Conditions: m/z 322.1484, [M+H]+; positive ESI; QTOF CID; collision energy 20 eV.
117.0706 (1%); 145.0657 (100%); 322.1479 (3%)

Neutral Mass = 321.1399
Formula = C17H23NO3S
Fragments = 145.0657 C10H9O+
Rdbe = 7
Smiles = CC(CS(C)(=O)=O)N(C(=O)c1ccc2c(c1)CCC2)C1CC1
Name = N-cyclopropyl-N-(1-methanesulfonylpropan-2-yl)-2,3-dihydro-1H-indene-5-carboxamide
